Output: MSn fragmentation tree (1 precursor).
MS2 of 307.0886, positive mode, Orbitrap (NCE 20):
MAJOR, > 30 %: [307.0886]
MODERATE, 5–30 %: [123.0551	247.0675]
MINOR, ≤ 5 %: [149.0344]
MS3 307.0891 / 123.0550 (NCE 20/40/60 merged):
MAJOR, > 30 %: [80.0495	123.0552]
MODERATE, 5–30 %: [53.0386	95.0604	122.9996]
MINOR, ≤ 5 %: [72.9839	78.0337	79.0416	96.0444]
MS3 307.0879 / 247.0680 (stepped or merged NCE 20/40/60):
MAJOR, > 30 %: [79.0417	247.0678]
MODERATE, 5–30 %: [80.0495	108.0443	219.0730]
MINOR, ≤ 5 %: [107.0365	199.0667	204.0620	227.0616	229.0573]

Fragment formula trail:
C15H13F2N2O3+, minus C9H6F2O2 gives C6H7N2O+
C15H13F2N2O3+, minus C2H4O2 gives C13H9F2N2O+
- Which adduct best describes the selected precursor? [M+H]+
- Candidate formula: C15H12F2N2O3
- Structural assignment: O=C(O)CC(NC(=O)c1ccncc1)c1ccc(F)cc1F
